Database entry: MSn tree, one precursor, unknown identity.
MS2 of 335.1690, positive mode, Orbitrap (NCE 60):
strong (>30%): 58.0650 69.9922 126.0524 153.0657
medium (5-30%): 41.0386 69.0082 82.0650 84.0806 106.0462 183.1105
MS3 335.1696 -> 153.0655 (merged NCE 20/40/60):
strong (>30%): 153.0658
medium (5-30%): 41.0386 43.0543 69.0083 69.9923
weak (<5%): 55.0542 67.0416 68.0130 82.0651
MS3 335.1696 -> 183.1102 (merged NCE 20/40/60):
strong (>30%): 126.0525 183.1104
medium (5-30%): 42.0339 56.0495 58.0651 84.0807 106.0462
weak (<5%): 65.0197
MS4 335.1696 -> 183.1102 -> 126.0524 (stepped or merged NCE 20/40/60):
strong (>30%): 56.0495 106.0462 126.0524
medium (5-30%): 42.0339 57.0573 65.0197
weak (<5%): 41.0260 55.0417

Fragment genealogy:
C14H22F3N4O2+ -(C7H13F3N2)-> C7H9N2O2+
C14H22F3N4O2+ -(C7H8N2O2)-> C7H14F3N2+ -(C3H7N)-> C4H7F3N+
Adduct: [M+H]+
Formula: C14H21F3N4O2
Smiles: C(N1CCN(C(=O)Nc2cc(C(C)C)on2)CC1C)C(F)(F)F
